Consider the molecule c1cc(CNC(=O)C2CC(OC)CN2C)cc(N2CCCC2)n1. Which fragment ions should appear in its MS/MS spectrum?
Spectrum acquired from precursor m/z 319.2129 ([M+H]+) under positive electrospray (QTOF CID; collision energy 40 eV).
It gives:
tall (>30%) at m/z 82.066, 114.092, 176.119.
medium (5-30%) at m/z 84.082, 112.077, 149.109, 162.117, 174.104, 178.134, 204.114, 206.130.
short (<5%) at m/z 161.108, 260.141.
Ion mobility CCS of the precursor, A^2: 179.0
